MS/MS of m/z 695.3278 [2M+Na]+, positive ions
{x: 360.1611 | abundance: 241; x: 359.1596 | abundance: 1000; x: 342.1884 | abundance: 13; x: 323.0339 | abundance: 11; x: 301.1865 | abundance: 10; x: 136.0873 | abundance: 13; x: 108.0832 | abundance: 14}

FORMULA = C18H20N6O
FRAGMENTS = 359.1596 C18H20N6NaO+
GROUPS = amide; pyridine; imidazole
SMILES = c1(N2CCCN(C(=O)c3cn4ccc(C)cc4n3)CC2)cccnn1
NAME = 1-{7-methylimidazo[1,2-a]pyridine-2-carbonyl}-4-(pyridazin-3-yl)-1,4-diazepane
INSTRUMENT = Bruker timsTOF Pro 2
COLLISION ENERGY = 60 eV
CCS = 263.1
